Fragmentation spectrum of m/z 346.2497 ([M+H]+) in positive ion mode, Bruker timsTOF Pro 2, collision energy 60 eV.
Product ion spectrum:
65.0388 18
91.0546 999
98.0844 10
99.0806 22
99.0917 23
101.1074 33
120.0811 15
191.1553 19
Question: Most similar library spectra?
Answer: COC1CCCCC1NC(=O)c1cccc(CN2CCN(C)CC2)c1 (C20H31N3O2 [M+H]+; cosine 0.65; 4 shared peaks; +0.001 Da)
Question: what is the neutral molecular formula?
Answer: C20H31N3O2
Question: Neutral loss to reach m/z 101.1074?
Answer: C15H19NO2
Question: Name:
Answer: N-[2-(4-benzyl-1,4-diazepan-1-yl)-2-oxoethyl]-3,3-dimethylbutanamide
Question: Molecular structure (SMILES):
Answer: CC(C)(C)CC(=O)NCC(=O)N1CCCN(Cc2ccccc2)CC1
